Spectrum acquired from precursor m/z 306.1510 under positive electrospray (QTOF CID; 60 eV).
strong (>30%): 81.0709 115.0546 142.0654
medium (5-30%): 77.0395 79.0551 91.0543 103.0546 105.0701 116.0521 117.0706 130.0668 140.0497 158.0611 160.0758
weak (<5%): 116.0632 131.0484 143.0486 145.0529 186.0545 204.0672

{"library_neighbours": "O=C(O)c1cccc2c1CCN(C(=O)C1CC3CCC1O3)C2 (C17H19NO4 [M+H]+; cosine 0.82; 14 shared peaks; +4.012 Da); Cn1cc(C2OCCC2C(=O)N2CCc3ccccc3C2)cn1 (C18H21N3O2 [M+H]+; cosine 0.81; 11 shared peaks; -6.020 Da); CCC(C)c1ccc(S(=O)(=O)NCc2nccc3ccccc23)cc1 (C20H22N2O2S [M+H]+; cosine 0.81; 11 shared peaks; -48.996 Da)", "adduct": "[M+H]+", "formula": "C17H20FNO3", "smiles": "O=C(O)c1ccc2c(c1)CN(C(=O)C1CCCC(F)C1)CC2"}
